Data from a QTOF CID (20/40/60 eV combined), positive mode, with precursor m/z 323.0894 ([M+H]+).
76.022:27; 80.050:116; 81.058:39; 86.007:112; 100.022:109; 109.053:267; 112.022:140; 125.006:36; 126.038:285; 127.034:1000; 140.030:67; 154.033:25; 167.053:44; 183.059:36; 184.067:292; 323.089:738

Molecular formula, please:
C15H18N2O2S2
Product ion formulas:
184.067 C8H12N2OS+; 127.034 C5H7N2S+; 112.022 C5H6NS+
How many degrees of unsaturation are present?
8
Resolved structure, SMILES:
CSc1ccc(OC(C)C(=O)NCc2cnc(C)s2)cc1
